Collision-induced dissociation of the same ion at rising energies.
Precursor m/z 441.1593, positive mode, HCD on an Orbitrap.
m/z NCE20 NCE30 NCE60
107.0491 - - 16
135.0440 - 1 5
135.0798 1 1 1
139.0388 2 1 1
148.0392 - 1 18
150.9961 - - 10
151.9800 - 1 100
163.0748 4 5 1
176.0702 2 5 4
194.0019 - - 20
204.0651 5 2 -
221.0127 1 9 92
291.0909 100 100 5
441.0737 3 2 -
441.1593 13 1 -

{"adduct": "[M+H]+", "fragments": "291.0909 C13H15N4O2S+; 221.0127 C8H5N4O2S+; 107.0491 C7H7O+", "formula": "C22H24N4O4S", "smiles": "CCOc1ccc(C(=O)Cn2nc3n(CCC(C)C)c(=O)c4sccc4n3c2=O)cc1"}
